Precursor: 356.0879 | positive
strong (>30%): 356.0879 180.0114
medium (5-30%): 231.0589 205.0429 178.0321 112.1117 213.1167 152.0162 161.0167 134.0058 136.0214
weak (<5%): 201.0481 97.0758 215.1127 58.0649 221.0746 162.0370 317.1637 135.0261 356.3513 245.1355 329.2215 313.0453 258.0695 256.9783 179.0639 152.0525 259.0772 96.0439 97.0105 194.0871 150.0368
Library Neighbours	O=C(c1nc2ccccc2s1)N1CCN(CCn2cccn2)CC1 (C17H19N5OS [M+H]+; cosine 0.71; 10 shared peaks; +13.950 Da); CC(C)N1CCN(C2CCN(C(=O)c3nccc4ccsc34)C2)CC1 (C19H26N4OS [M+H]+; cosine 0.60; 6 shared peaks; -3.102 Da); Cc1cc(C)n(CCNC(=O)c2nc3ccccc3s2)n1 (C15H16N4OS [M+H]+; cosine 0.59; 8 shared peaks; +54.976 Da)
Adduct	[M+H-H2O]+
Formula	C18H19N3O2S2
Smiles	c1(C(O)CN2CCN(C(=O)c3nc4ccccc4s3)CC2)cccs1
Instrument	Orbitrap ID-X
Collision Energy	NCE 20/45/60 merged
